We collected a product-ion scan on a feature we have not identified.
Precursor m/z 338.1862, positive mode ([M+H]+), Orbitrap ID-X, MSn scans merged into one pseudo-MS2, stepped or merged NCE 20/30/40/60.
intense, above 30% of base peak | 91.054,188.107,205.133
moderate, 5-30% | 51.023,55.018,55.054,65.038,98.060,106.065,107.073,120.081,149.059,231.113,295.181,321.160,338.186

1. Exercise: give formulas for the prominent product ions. 205.133 C12H17N2O+, 188.107 C12H14NO+, 91.054 C7H7+
2. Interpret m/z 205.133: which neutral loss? C8H7NO
3. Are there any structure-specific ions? 91.054 = benzyl/tropylium
4. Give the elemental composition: C20H23N3O2
5. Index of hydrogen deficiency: 11
6. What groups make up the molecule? lactam; urea; benzene ring
7. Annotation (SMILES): Cc1ccc(N2CC(CNC(=O)NCc3ccccc3)CC2=O)cc1
